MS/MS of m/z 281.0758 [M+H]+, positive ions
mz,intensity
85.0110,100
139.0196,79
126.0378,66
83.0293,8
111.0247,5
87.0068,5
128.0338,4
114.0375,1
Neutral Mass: 280.0682
Formula: C13H13FN2O2S
Precursor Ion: C13H14FN2O2S+
Fragments: 139.0196 C7H4FO2+, 111.0247 C6H4FO+, 83.0293 C5H4F+
Groups: amide, phenol, benzene ring, thiazole, aryl fluoride
Smiles: c1(O)ccc(C(=O)NCc2nc(C)sc2C)c(F)c1
Instrument: Bruker timsTOF Pro 2
Collision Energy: 40 eV
Ccs: 162.3
